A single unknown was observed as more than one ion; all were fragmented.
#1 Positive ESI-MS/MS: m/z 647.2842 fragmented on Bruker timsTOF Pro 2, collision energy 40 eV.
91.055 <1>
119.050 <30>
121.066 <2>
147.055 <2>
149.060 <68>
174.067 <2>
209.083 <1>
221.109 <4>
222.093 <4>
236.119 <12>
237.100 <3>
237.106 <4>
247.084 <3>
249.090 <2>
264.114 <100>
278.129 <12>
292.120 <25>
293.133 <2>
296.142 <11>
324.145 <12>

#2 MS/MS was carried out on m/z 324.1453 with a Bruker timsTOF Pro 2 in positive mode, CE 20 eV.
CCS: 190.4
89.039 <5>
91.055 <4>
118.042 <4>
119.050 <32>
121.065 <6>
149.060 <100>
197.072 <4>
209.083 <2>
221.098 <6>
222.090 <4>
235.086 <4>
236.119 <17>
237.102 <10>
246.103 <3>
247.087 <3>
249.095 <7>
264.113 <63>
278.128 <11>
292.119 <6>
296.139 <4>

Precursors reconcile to 323.1385 from 647.2842 as [2M+H]+, 323.1380 from 324.1453 as [M+H]+.
Formula: C17H17N5O2
Fragments: from the [M+H]+ precursor, 292.119 C16H14N5O+; 149.060 C9H9O2+; 121.065 C8H9O+; 119.050 C8H7O+; 89.039 C7H5+
Smiles: COCc1cccc(C(=O)Nc2ccc(C)c(-n3cnnn3)c2)c1
